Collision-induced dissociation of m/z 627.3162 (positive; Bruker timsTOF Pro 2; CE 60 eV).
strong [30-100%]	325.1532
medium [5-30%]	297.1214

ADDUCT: [2M+Na]+
NEUTRAL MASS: 302.1630
FORMULA: C17H22N2O3
FRAGMENTS: 325.1532 C17H22N2NaO3+; 297.1214 C15H18N2NaO3+
SMILES: COC1CC(C(N)=O)N(C(=O)c2ccc(C3CCC3)cc2)C1
